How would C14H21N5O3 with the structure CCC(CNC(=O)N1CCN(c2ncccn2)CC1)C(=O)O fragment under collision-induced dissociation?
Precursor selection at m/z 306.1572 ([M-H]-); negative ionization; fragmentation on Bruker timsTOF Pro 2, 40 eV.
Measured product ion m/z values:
# s (> 30 %)
163.099 94.041 87.045
# m (5–30 %)
92.026 81.047
# w (≤ 5 %)
142.050 116.050 108.057
